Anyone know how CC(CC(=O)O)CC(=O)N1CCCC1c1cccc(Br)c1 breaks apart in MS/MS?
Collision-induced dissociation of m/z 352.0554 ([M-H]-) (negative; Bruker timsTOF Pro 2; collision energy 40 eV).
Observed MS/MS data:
> 30 %	78.9195 83.0505
5–30 %	85.0301 126.0919 127.0396 352.0581
≤ 5 %	99.0809
